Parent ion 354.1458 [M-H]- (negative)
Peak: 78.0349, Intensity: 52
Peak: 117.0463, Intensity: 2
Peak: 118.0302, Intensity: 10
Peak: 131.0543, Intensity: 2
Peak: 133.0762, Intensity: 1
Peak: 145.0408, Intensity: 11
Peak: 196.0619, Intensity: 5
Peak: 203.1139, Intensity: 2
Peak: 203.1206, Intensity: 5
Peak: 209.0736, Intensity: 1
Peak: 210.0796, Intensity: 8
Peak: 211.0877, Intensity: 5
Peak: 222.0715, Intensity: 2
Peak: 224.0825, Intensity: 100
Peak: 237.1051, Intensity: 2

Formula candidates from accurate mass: C19H21N3O4 (-0.4 ppm), C16H25ClF3NO2 (+1.4 ppm), C13H23F2N3O6 (-6.8 ppm), C17H18FN7O (-7.3 ppm); 61 CHNOPSFCl formulas within 10 ppm
Which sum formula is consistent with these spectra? C19H21N3O4
Major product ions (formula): 224.0825 C13H10N3O-; 118.0302 C7H4NO-; 78.0349 C5H4N-
What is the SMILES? CN(C(=O)c1ccncc1)c1ccc(CNC(=O)C(C)(C)C(=O)O)cc1
Instrument: Bruker timsTOF Pro 2
Which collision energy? 60 eV
CCS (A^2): 196.2
